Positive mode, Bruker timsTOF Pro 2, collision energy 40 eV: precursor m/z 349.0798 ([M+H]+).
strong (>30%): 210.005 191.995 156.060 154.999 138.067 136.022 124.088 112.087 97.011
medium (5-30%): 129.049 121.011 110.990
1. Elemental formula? C15H16N4O2S2
2. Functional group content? amide, thioether, thiophene, pyrazole
3. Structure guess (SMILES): Cc1cc(NC(=O)CSCc2cc(-c3cccs3)on2)n(C)n1
